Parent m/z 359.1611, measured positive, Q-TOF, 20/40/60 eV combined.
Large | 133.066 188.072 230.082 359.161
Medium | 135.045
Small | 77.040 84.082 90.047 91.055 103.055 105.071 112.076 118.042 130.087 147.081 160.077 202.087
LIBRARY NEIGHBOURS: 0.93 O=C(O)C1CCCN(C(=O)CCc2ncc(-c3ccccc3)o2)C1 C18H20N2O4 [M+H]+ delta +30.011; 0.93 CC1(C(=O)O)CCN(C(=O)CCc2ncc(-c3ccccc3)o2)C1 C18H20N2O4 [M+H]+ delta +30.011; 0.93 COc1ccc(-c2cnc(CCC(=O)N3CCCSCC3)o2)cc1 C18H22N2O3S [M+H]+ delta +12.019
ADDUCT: [M+H]+
FORMULA: C19H22N2O5
SMILES: COc1ccc(-c2cnc(CCC(=O)N3CCC(C)(C(=O)O)C3)o2)cc1
